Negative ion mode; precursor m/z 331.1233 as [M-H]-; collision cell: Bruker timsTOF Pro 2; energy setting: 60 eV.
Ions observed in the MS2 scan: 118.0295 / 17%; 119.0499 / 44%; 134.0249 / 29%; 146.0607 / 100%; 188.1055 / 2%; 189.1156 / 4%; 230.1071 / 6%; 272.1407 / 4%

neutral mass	332.1307
formula	C16H20N4O2S
precursor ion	C16H19N4O2S-
fragments	230.1071 C13H14N2O2-; 146.0607 C9H8NO-; 119.0499 C8H7O-
smiles	COc1ccc(C2CCCCCN2C(=O)Nc2nncs2)cc1
